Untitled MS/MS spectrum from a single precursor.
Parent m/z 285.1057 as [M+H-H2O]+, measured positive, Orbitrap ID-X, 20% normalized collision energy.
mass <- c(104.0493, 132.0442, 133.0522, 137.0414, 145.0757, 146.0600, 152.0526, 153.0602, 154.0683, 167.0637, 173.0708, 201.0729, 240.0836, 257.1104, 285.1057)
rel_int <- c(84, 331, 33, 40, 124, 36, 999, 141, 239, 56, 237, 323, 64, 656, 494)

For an [M+H-H2O]+ ion, the uncharged species has mass 285.1057 + 17.0033 = 302.1090 Da.
How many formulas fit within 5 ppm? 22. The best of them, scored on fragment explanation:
C7H20FN6O2PS -0.1 ppm, 97%
C16H18N2O2S +0.3 ppm, 100%
C13H19FN2O3S -3.5 ppm, 79%
C11H18F4N2OS +4.6 ppm, 44%
Equal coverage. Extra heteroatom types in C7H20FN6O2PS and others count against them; C16H18N2O2S stands (+0.3 ppm, RDBE 9).
Main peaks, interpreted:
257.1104 C15H17N2S+, loss of carbon monoxide (CO)
173.0708 C10H9N2O+, loss of C6H8S
154.0683 C8H12NS+, loss of C8H5NO
153.0602 C8H11NS+, loss of C8H6NO
152.0526 C8H10NS+, loss of C8H7NO
145.0757 C9H9N2+, loss of C7H8OS
132.0442 C8H6NO+, loss of C8H11NS
Solution: N'-[1-(5-ethyl-2-thienyl)ethylidene]-2-hydroxy-2-phenylacetohydrazide (C16H18N2O2S), SMILES CCc1ccc(C(C)=NNC(=O)C(O)c2ccccc2)s1.
